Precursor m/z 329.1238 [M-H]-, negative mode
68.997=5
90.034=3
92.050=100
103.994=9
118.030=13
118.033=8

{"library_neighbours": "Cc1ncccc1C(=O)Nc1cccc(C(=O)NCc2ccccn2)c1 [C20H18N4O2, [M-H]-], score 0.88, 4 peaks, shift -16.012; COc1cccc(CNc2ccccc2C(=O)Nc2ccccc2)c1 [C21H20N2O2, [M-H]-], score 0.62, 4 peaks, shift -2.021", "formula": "C14H17F3N4O2", "smiles": "O=C(Cc1ccccn1)N1CCN(C(=O)NCC(F)(F)F)CC1", "instrument": "Bruker timsTOF Pro 2", "collision_energy": "60 eV", "ccs": "176.9"}
